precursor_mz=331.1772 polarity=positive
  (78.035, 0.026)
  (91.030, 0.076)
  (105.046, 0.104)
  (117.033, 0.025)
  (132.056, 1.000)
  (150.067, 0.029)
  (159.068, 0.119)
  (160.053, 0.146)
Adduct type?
[M+H]+
Mass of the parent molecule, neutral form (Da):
330.1692
Formulas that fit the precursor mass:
C12H25F3N4OS (-0.6 ppm), C17H22N4O3 (+2.2 ppm), C10H19FN10O2 (+6.9 ppm), C11H27ClN4O5 (+8.9 ppm); 39 CHNOPSFCl formulas within 10 ppm
Best-fit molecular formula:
C17H22N4O3
Assigned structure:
Cn1cnc2c(C(=O)N3CCOCC4(CCOCC4)C3)ccnc21
MS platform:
Bruker timsTOF Pro 2
Which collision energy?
60 eV
CCS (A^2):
177.1
